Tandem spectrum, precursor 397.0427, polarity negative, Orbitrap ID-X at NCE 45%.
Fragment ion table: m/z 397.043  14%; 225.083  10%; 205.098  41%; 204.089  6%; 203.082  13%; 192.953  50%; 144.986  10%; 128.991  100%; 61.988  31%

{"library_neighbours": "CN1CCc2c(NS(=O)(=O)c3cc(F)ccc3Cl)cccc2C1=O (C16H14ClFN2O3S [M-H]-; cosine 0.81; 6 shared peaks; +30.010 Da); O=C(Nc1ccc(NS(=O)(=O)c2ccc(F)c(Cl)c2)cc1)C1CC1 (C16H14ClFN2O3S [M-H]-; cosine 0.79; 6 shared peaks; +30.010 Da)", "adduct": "[M-H]-", "candidate_formulas": "C14H20Cl2F4O2S (+0.6 ppm), C17H16ClFN2O4S (-0.9 ppm), C10H15F5N4O3S2 (-1.5 ppm), C12H16ClF5N2O3S (+2.4 ppm), C18H11FN4O4S (+3.7 ppm); 128 CHNOPSFCl formulas within 5 ppm", "formula": "C17H16ClFN2O4S", "precursor_ion": "C17H15ClFN2O4S-", "smiles": "c1ccc(NS(=O)(=O)c2cc(F)ccc2Cl)c2c1N(C(=O)COC)CC2"}
